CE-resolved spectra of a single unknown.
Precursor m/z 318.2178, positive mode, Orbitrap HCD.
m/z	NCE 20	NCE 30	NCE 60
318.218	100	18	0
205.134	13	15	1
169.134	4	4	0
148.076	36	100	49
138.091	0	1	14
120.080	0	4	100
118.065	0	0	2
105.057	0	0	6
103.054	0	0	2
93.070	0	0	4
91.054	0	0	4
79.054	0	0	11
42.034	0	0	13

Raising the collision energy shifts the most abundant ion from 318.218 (C18H28N3O2+) to 120.080 (C8H10N+).
Adduct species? [M+H]+. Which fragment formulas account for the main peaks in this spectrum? 205.134 C12H17N2O+; 148.076 C9H10NO+; 138.091 C8H12NO+; 120.080 C8H10N+; 79.054 C6H7+; 42.034 C2H4N+. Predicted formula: C18H27N3O2. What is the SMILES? CN(C)c1cccc(C(=O)N2CCCN(C3CCOC3)CC2)c1.
